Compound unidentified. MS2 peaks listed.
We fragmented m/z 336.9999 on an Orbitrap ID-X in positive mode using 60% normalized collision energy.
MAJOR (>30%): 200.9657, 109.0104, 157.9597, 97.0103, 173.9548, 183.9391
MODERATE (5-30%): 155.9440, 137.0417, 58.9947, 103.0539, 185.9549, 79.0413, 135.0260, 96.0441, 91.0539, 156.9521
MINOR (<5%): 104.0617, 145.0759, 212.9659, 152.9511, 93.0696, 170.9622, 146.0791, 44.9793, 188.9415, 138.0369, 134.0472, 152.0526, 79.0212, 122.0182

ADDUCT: [M+H]+
NEUTRAL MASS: 335.9932
PRECURSOR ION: C14H14BrN2OS+
FRAGMENTS: 200.9657 C6H6BrN2O+; 157.9597 C5H5BrN+; 109.0104 C6H5S+
FORMULA: C14H13BrN2OS
RDBE: 9
GROUPS: amide; pyridine; thiophene; aryl bromide
SMILES: O=C(NCC1(c2ccsc2)CC1)c1cncc(Br)c1
